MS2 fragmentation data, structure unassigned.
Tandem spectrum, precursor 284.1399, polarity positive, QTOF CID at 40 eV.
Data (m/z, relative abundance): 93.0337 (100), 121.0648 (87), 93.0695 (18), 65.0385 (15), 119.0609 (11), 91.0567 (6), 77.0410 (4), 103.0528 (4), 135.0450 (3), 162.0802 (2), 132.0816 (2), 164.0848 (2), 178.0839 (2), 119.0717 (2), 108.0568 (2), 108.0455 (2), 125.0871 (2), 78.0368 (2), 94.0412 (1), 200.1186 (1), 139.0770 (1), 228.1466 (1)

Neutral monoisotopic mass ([M+H-H2O]+): 284.1399 + 17.0033 = 301.1432 Da
At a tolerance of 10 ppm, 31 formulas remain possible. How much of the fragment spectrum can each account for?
C9H19N9OS -0.5 ppm, 97%
C16H19N3O3 +1.8 ppm, 97%
C13H20FN3O4 -2.0 ppm, 98%
C9H16FN9O2 +6.9 ppm, 99%
C13H23N3O3S -9.4 ppm, 98%
Fragment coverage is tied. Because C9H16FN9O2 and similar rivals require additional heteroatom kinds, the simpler C16H19N3O3 is chosen (+1.8 ppm; RDBE 9).
The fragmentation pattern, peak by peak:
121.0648 C8H9O+, loss of C8H9N3O
119.0609 C7H7N2+, loss of C9H11NO2
93.0695 C7H9+, loss of C9H9N3O2
93.0337 C6H5O+, loss of C10H13N3O
91.0567 C7H7+, loss of C9H11N3O2
77.0410 C6H5+, loss of C10H13N3O2
65.0385 C5H5+, loss of C11H13N3O2
All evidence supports C16H19N3O3 with the connectivity O=C(NC1C2CCC(C2)C1C(=O)O)c1ccnc(C2CC2)n1.
Closely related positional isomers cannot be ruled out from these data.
